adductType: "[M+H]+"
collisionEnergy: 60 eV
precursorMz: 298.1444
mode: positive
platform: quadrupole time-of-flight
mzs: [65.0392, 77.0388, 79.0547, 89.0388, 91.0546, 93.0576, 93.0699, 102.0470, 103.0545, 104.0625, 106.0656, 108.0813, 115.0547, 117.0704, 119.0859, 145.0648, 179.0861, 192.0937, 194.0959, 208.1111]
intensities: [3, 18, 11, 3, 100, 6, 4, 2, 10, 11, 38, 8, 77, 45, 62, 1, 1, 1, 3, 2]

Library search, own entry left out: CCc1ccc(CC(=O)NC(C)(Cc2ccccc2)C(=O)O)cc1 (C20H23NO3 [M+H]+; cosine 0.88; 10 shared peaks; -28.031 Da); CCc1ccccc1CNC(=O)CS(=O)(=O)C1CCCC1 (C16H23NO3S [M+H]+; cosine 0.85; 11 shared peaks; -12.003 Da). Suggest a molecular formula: C18H19NO3. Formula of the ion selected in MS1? C18H20NO3+. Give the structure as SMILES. OC(=O)Cc1cccc(NC(=O)Cc2cc(C)ccc2C)c1.
